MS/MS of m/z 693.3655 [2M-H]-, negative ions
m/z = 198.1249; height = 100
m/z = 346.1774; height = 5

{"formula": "C18H25N3O4", "fragments": "346.1774 C18H24N3O4-; 198.1249 C9H16N3O2-", "groups": "carboxylic acid; amide; urea; benzene ring; piperidine", "smiles": "CN(C)C(=O)N1CCC(C(=O)NCC(C(=O)O)c2ccccc2)CC1", "instrument": "Bruker timsTOF Pro 2", "collision_energy": "40 eV", "ccs": "266.7"}
